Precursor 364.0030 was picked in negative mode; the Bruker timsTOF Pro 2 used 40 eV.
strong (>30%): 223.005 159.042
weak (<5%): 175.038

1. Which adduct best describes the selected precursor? [M-H]-
2. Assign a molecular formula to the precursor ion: C14H10ClF3NO3S-
3. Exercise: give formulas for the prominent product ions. 223.005 C8H6F3O2S-; 159.042 C8H6F3-
4. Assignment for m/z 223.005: C8H6F3O2S-
5. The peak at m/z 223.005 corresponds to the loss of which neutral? C6H4ClNO
6. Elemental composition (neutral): C14H11ClF3NO3S
7. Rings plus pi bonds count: 8
8. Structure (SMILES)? Cc1ccc(S(=O)(=O)Nc2c(O)cccc2Cl)cc1C(F)(F)F
9. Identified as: N-(2-chloro-6-hydroxyphenyl)-4-methyl-3-(trifluoromethyl)benzene-1-sulfonamide
